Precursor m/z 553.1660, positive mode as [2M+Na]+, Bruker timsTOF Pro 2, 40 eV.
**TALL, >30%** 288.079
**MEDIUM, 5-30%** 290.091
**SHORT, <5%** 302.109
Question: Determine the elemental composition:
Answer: C12H15N3O2S
Question: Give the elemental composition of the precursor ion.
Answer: C24H30N6NaO4S2+
Question: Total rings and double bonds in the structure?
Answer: 7
